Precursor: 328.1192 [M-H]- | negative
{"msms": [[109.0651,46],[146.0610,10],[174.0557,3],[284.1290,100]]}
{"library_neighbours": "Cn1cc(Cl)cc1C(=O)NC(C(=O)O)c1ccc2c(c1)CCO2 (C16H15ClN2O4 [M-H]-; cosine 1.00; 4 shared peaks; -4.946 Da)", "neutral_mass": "329.1263", "formula": "C18H19NO5", "fragments": "284.1290 C17H18NO3-; 146.0610 C9H8NO-; 109.0651 C7H9O-", "neutral_losses": "CO2 (carbon dioxide) to 284.1290", "smiles": "CCc1oc(C(=O)NC(C(=O)O)c2ccc3c(c2)CCO3)cc1C", "name": "2-(2,3-dihydro-1-benzofuran-5-yl)-2-[(5-ethyl-4-methylfuran-2-yl)formamido]acetic acid", "instrument": "Bruker timsTOF Pro 2", "collision_energy": "stepped 20/40/60 eV", "ccs": "271.9"}
